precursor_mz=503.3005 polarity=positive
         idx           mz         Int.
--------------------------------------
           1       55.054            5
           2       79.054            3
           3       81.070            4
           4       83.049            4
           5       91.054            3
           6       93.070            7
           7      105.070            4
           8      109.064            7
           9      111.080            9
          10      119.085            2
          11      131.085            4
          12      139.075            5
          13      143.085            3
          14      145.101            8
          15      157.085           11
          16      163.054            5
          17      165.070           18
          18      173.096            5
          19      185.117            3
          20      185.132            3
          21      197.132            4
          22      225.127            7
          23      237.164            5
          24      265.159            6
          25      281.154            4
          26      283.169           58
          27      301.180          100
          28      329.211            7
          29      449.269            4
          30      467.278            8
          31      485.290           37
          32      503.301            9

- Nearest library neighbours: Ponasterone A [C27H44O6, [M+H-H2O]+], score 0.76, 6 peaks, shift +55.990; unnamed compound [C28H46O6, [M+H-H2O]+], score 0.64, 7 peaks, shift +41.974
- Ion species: [M+H-H2O]+
- Which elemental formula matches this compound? C29H44O8
- Precursor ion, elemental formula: C29H43O7+
- Losses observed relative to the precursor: H2O (water) to 485.290
- To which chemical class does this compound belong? Prenol lipids / Triterpenoids
- Connectivity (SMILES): CC1OC(=O)C(C)C1CC(O)C(C)(O)C1CCC2(O)C3=CC(=O)C4CC(O)C(O)CC4(C)C3CCC12C
- What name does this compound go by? Cyasterone
- Family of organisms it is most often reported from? Lamiaceae
- Which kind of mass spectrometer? Orbitrap ID-X, MSn scans merged into one pseudo-MS2
- Collision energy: NCE 20/30/40/60 merged
